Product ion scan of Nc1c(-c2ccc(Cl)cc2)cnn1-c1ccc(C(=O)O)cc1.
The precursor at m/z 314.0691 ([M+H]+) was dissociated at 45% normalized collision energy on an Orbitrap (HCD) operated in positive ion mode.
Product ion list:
# S (>30%)
163.050, 252.089, 278.092 [C16H12N3O2+], 314.069 [C16H13ClN3O2+]
# M (5-30%)
132.068, 177.021 [C9H6ClN2+], 208.099, 218.084 [C15H10N2+], 242.060, 279.100 [C16H13N3O2+], 287.058, 297.043 [C16H10ClN2O2+]
